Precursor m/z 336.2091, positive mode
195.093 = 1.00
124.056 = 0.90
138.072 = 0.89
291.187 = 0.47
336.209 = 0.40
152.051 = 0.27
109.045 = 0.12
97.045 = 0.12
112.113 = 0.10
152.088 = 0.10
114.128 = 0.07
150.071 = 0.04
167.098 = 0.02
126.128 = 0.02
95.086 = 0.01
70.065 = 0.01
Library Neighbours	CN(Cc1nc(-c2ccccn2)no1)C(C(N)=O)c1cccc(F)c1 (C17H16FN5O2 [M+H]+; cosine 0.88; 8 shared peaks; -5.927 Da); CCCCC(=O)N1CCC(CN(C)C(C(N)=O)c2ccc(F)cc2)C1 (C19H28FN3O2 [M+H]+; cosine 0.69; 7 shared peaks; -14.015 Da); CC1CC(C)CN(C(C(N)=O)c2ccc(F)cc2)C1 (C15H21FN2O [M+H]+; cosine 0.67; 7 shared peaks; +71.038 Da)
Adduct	[M+H]+
Formula	C18H26FN3O2
Diagnostic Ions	109.045 = fluorobenzyl
Smiles	CC1CCCC(C)N1C(=O)CN(C)C(C(N)=O)c1cccc(F)c1
Instrument	Bruker timsTOF Pro 2
Collision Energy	20/40/60 eV combined
Ccs	180.3
